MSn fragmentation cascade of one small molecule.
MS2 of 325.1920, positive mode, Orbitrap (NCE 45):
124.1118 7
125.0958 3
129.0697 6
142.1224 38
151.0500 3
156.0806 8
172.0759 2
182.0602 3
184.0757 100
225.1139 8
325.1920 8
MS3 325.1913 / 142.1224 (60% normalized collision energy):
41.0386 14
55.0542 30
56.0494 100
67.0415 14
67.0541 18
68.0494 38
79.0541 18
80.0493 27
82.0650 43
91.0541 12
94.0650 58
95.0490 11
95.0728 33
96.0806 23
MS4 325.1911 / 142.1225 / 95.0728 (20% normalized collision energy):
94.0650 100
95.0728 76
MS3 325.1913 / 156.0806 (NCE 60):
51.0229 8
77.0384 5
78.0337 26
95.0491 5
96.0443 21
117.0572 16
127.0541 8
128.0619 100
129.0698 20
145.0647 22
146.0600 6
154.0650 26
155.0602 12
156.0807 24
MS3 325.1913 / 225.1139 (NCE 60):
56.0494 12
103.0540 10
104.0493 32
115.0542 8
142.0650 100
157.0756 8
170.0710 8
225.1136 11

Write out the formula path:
C20H25N2O2+, minus C12H9NO gives C8H16NO+, minus C2H7O gives C6H9N+
C20H25N2O2+, minus C9H15NO2 gives C11H10N+
1. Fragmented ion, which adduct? [M+H]+
2. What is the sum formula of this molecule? C20H24N2O2
3. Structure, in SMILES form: CCC1(CO)CCN(C(=O)c2cncc(-c3ccccc3)c2)CC1
